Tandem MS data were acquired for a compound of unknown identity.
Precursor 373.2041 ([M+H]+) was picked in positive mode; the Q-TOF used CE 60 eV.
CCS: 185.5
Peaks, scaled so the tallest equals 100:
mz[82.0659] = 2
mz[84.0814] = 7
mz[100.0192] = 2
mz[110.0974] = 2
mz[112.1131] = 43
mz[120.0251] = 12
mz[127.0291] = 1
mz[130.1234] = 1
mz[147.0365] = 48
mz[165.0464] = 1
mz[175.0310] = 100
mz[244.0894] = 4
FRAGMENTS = 244.0894 C13H11FN3O+, 175.0310 C9H4FN2O+, 147.0365 C8H4FN2+, 112.1131 C7H14N+, 84.0814 C5H10N+
FORMULA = C20H25FN4O2
RDBE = 10
GROUPS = amide, tertiary amine, benzene ring, piperidine, pyrrolidine, aryl fluoride
SMILES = O=C(c1cc2nccnc2cc1F)N1CCC(OCCN2CCCCC2)C1
